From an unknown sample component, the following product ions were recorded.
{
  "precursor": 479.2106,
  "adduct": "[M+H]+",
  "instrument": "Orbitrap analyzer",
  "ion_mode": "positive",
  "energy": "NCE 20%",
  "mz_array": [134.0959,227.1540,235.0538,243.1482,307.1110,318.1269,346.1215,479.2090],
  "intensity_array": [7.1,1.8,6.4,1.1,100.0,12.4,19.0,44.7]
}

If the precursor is [M+H]+, then M = 479.2106 - 1.0073 = 478.2033 Da.
Note: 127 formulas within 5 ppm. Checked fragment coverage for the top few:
C27H23FN8 +0.7 ppm, 100%
C18H26N10O6 -0.7 ppm, 100%
C26H30N4O3S -1.1 ppm, 100%
C20H29F3N4O6 -1.2 ppm, 100%
Fragment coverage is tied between C26H30N4O3S and C27H23FN8; the assignment is C26H30N4O3S (-1.1 ppm, RDBE 14).
Working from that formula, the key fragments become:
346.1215 C17H20N3O3S+, loss of C9H11N
318.1269 C16H20N3O2S+, loss of C10H11NO
307.1110 C15H19N2O3S+, loss of C11H12N2
235.0538 C11H11N2O2S+, loss of C15H20N2O
134.0959 C9H12N+, loss of C17H19N3O3S
The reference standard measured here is 2-{1-[(3,5-DIMETHYL-1-PHENYL-1H-PYRAZOL-4-YL)SULFONYL]PIPERIDINE-4-CARBONYL}-1,2,3,4-TETRAHYDROISOQUINOLINE, C26H30N4O3S, Cc1nn(-c2ccccc2)c(C)c1S(=O)(=O)N1CCC(C(=O)N2CCc3ccccc3C2)CC1.
